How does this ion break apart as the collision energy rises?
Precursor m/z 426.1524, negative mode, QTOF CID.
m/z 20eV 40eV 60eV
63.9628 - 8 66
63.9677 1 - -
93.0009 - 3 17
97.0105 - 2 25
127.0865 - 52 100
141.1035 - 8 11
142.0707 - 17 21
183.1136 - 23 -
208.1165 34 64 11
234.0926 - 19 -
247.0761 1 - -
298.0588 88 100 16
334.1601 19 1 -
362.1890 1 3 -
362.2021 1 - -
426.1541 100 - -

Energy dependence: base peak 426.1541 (C19H28N3O4S2-) at low CE -> 127.0865 (C6H11N2O-) at high CE.
{"adduct": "[M-H]-", "fragments": "298.0588 C13H16NO3S2-, 183.1136 C9H15N2O2-, 141.1035 C7H13N2O-, 127.0865 C6H11N2O-, 93.0009 C2H5O2S-, 63.9628 O2S-", "formula": "C19H29N3O4S2", "smiles": "CC(=O)N1CCN(C(=O)C(C)S(=O)(=O)Cc2csc(C3CCCCC3)n2)CC1"}
